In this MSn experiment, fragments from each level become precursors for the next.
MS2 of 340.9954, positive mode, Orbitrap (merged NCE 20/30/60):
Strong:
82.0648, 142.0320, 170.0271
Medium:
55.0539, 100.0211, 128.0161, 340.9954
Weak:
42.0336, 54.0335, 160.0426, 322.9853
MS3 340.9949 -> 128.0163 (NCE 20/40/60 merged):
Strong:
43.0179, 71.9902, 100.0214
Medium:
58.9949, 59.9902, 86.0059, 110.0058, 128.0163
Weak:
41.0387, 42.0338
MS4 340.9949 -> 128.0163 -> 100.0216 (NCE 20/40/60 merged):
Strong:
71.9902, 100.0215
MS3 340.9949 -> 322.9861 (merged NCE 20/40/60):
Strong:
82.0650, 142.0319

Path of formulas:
C13H14BrN2O2S+ -(C8H8BrNO)-> C5H6NOS+ -(CO)-> C4H6NS+
C13H14BrN2O2S+ -(H2O)-> C13H12BrN2OS+
Adduct	[M+H]+
Formula	C13H13BrN2O2S
Smiles	Cc1nc(SCC(=O)Nc2ccccc2Br)oc1C
